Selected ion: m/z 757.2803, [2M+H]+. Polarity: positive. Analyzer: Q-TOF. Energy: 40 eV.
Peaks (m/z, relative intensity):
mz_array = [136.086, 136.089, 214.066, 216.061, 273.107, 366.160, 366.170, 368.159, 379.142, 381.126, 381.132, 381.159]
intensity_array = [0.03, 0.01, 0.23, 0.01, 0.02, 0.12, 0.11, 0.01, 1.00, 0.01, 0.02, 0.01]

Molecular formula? C17H22N4O4S. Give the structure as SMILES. Cn1ncc2c1CCN(S(C)(=O)=O)C2C(=O)NCCc1cccc(O)c1. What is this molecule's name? N-[2-(3-hydroxyphenyl)ethyl]-5-methanesulfonyl-1-methyl-1H,4H,5H,6H,7H-pyrazolo[4,3-c]pyridine-4-carboxamide.
